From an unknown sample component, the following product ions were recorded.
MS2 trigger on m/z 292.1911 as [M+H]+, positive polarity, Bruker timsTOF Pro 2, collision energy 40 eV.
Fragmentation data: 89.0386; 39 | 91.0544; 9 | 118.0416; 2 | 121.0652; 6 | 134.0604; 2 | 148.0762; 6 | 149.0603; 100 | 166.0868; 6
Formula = C17H25NO3
Smiles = COCc1ccc(C(=O)N(C(C)C)C2CCOCC2)cc1
